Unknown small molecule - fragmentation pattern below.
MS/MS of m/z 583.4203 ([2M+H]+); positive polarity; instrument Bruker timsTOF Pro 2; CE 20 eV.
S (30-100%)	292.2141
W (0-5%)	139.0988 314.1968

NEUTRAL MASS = 291.2059
FRAGMENTS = 292.2141 C15H26N5O+
FORMULA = C15H25N5O
SMILES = CC(C)CC1(CNC(=O)NCc2nnc3n2CCC3)CC1
